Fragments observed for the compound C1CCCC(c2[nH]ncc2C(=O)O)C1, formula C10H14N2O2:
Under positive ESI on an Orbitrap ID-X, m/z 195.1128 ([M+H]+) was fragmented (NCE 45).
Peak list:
big peaks: 55.0540 [C4H7+]
mid-size peaks: 195.1128 [C10H15N2O2+] 113.0343 [C4H5N2O2+] 95.0237 [C4H3N2O+] 83.0852 [C6H11+] 69.0444 [C3H5N2+]
small peaks: 157.0760 135.0551 [C7H7N2O+] 121.0394 [C6H5N2O+]
